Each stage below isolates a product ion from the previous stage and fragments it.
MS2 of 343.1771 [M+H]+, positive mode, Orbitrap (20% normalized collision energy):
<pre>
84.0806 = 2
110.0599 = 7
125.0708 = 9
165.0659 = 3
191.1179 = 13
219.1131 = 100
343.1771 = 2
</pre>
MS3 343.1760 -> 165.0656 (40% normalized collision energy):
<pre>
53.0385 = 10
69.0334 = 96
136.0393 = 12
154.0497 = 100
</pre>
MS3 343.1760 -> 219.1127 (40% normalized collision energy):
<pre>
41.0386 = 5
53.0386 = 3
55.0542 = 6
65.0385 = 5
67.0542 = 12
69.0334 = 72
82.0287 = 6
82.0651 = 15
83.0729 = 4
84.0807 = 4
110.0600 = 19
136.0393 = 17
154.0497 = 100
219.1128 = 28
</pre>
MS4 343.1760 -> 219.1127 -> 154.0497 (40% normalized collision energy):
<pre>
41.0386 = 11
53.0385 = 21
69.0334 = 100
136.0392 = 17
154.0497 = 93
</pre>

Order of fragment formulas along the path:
C18H23N4O3+ -(C10H14N2O)-> C8H9N2O2+
C18H23N4O3+ -(C6H8N2O)-> C12H15N2O2+
What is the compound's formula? C18H22N4O3. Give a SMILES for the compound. Cc1cc(C)nc(OC2CCCN(C(=O)c3cc(C4CC4)on3)C2)n1.
